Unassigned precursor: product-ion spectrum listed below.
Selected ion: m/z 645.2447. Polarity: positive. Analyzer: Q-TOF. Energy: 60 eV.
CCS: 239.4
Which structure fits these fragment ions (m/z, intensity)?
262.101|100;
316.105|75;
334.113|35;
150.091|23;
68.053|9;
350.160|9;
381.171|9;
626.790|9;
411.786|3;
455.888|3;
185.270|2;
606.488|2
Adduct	[2M+Na]+
Precursor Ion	C34H34N6NaO6+
Formula	C17H17N3O3
Rdbe	11
Smiles	O=C(NCC(=O)N1CCCc2cccc(O)c21)c1cccnc1
